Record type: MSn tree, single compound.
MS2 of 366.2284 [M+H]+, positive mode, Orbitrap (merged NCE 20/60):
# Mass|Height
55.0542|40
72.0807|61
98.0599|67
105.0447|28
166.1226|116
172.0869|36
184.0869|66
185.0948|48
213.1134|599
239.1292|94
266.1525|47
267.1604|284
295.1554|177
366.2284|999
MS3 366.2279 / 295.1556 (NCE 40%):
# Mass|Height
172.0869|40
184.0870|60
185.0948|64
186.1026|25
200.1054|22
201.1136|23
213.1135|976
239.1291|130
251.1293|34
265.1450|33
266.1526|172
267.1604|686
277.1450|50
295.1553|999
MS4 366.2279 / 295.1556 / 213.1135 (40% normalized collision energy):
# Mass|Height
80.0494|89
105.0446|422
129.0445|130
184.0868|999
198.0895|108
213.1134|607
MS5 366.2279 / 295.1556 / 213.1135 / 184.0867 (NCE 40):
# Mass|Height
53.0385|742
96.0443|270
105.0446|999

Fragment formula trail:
C21H28N5O+, minus C4H9N gives C17H19N4O+, minus C5H6O gives C12H13N4+, minus CH3N gives C11H10N3+
Formula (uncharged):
C21H27N5O
Give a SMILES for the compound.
CCc1cc(N2CCC(C(=O)N3CCCC3)CC2)nc(-c2ccccn2)n1
